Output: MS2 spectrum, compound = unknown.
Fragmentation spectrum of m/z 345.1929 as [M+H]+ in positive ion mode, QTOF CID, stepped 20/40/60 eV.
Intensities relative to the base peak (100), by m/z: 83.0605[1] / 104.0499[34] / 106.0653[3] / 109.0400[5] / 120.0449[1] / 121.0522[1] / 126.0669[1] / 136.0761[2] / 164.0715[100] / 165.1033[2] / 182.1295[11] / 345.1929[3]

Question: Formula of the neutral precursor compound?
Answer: C18H24N4O3
Question: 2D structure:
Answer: COC(=O)C(Cc1ccncc1)NC(=O)c1cnn(CC(C)C)c1C
